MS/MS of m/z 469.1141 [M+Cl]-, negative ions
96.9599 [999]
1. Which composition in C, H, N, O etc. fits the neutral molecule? C20H26N4O3S2
2. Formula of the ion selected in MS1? C20H26ClN4O3S2-
3. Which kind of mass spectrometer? Orbitrap ID-X
4. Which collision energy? NCE 15%
